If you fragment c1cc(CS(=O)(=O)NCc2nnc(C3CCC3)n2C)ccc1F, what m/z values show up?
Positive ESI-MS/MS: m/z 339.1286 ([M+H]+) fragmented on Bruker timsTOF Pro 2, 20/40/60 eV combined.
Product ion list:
|MZ|height|
|:-:|:-:|
|83.029|6|
|109.046|77|
|110.072|17|
|111.070|3|
|122.072|8|
|123.067|13|
|136.088|8|
|137.083|18|
|138.104|13|
|139.101|4|
|150.103|3|
|151.099|11|
|165.114|15|
|166.121|9|
|167.039|4|
|185.050|12|
|213.081|16|
|275.167|21|
|311.098|4|
|339.129|100|
